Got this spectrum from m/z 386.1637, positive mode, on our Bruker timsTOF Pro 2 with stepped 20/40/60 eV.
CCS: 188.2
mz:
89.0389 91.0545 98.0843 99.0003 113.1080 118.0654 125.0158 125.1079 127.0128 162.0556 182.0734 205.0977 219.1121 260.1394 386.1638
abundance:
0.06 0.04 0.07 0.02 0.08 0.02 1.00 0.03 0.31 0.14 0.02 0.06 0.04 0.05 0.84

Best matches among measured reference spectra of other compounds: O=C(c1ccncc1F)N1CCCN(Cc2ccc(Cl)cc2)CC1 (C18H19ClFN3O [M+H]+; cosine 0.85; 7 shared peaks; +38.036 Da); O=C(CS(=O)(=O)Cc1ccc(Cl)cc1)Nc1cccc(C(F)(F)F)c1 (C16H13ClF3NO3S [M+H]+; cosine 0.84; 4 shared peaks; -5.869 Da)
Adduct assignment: [M+H]+
Q: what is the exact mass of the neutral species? 385.1557
Possible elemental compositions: C18H27NO6S (+1.3 ppm), C21H24ClN3O2 (+1.9 ppm), C11H19F4N9O2 (-8.7 ppm); 84 CHNOPSFCl formulas within 10 ppm
State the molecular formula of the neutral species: C21H24ClN3O2
Precursor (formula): C21H25ClN3O2+
Major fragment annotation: 162.0556 C9H8NO2+; 125.0158 C7H6Cl+; 113.1080 C6H13N2+
Output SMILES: O=c1oc2ccccc2n1CCN1CCCN(Cc2ccc(Cl)cc2)CC1
